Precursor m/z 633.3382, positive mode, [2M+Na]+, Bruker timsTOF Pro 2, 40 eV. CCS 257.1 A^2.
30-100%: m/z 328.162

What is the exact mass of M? 305.1739
Elemental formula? C16H23N3O3
What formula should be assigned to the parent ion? C32H46N6NaO6+
Rings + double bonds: 7
